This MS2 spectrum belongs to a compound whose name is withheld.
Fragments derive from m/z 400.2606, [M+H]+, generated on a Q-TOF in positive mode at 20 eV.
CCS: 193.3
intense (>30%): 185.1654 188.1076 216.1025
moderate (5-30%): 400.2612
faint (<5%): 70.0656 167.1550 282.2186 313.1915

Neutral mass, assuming [M+H]+: 400.2606 - 1.0073 = 399.2533 Da.
Within 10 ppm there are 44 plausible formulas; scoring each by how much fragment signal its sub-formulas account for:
C16H33N9OS +1.1 ppm, 56%
C23H33N3O3 +2.8 ppm, 100%
C17H34N7O2P +5.4 ppm, 57%
C16H30FN9O2 +6.7 ppm, 57%
Selected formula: C23H33N3O3 (error +2.8 ppm, RDBE 9).
Main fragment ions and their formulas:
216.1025 C13H14NO2+, loss of C10H20N2O
188.1076 C12H14NO+, loss of C11H20N2O2
185.1654 C10H21N2O+, loss of C13H13NO2
70.0656 C4H8N+, loss of C19H26N2O3; pyrrolinium (proline/pyrrolidine immonium)
Structural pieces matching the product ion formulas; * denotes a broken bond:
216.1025 *C(=O)C1CCCN1C(=O)Cc1ccccc1
188.1076 *C1CCCN1C(=O)Cc1ccccc1
185.1654 *N1CCCC(CNC(=O)CCC)C1
70.0656 *C1CCCN1*
Structure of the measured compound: N-({1-[1-(2-phenylacetyl)pyrrolidine-2-carbonyl]piperidin-3-yl}methyl)butanamide, C23H33N3O3, CCCC(=O)NCC1CCCN(C(=O)C2CCCN2C(=O)Cc2ccccc2)C1.
